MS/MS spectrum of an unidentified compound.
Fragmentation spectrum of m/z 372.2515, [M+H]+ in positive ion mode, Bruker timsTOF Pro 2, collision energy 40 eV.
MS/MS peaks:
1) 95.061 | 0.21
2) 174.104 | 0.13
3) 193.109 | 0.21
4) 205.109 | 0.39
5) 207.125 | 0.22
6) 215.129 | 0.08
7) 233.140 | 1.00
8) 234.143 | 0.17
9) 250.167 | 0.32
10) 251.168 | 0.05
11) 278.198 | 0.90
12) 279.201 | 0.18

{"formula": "C19H29N7O", "groups": "amide; tertiary amine; aniline nitrogen; pyrrolidine; pyrazole; pyrimidine", "smiles": "Cc1n[nH]cc1CN(C)C(=O)c1nc(C)c(C)c(N2CCC(N(C)C)C2)n1"}
